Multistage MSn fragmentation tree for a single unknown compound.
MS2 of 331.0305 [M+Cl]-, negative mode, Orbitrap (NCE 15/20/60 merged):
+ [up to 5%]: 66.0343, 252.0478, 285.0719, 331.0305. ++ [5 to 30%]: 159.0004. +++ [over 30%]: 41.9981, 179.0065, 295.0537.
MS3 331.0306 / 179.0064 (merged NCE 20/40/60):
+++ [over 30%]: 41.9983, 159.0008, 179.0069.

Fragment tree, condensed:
C10H11ClF3N2O5-, minus C2H10ClFO4 gives C8HF2N2O-
1. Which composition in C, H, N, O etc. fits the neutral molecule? C10H11F3N2O5
2. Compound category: Nucleosides, nucleotides, and analogues > Pyrimidine nucleosides > Pyrimidine 2-deoxyribonucleosides
3. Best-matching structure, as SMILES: C1C(O)C(CO)OC1n1cc(C(F)(F)F)c(=O)[nH]c1=O
4. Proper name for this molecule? Trifluridine
